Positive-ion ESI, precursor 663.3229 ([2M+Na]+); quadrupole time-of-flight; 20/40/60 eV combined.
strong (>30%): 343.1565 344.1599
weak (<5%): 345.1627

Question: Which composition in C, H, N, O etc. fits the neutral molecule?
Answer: C16H24N4OS
Question: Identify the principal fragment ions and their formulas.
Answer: 343.1565 C16H24N4NaOS+
